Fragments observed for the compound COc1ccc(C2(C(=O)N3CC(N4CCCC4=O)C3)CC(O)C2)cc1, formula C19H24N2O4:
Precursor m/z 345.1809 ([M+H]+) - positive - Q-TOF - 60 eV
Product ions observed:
```
• 121.0652 / 100
• 133.0650 / 48
• 109.0648 / 37
• 91.0542 / 24
• 149.0966 / 19
• 77.0385 / 17
• 94.0416 / 15
• 96.0807 / 14
• 118.0418 / 14
• 124.0757 / 14
• 144.0578 / 8
• 116.0623 / 7
• 98.0604 / 7
• 159.0815 / 7
• 142.0876 / 7
• 127.0555 / 7
• 115.0544 / 6
• 103.0541 / 6
• 128.0620 / 6
• 90.0466 / 6
```
CCS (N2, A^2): 183.4
